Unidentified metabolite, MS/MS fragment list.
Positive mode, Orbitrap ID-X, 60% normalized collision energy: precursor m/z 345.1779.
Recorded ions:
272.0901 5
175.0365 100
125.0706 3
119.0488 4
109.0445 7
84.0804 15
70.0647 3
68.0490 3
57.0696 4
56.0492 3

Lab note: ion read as [M+H]+, so M = 345.1779 - 1.0073 = 344.1706 Da.
Note: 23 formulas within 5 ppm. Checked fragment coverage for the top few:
C11H25FN4O7 -0.3 ppm, 88%
C15H28N4OS2 +0.5 ppm, 92%
C15H20N8O2 -0.9 ppm, 95%
C17H23F3N2O2 -1.6 ppm, 100%
On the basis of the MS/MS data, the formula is C17H23F3N2O2 (-1.6 ppm; 6 rings and double bonds).
Fragment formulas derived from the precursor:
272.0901 C13H13F3NO2+, loss of C4H11N
175.0365 C8H6F3O+, loss of C9H18N2O
119.0488 C8H7O+, loss of C9H17F3N2O
84.0804 C5H10N+, loss of C12H14F3NO2
57.0696 C4H9+, loss of C13H15F3N2O2; butyl cation
Structural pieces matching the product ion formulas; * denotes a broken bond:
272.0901 *C(=O)C1CCN(Cc2ccc(OC(F)(F)F)cc2)C1
175.0365 *Cc1ccc(OC(F)(F)F)cc1
84.0804 *CN1CCC(*)C1
57.0696 *C(C)(C)C
All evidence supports C17H23F3N2O2 with the connectivity CC(C)(C)NC(=O)C1CCN(Cc2ccc(OC(F)(F)F)cc2)C1.
